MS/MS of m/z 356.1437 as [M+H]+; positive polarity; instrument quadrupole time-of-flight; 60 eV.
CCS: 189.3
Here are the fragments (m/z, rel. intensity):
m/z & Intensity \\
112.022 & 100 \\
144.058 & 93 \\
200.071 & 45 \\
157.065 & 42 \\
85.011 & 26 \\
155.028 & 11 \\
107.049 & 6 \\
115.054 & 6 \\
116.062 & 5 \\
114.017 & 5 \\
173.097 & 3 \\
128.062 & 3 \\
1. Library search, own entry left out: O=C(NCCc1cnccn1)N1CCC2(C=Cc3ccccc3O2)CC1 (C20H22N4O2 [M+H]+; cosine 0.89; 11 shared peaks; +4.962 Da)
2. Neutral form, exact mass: 355.1354
3. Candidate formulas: C19H21N3O2S (+2.7 ppm), C13H23F2N3O4S (-3.7 ppm), C24H21NS (-8.6 ppm), C13H26NO8P (-9.0 ppm), C16H23Cl2N5 (+9.5 ppm); 72 CHNOPSFCl formulas within 10 ppm
4. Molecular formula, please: C19H21N3O2S
5. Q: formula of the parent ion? C19H22N3O2S+
6. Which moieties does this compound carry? urea, benzene ring, piperidine, thiazole
7. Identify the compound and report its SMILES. O=C(NCCc1cscn1)N1CCC2(C=Cc3ccccc3O2)CC1
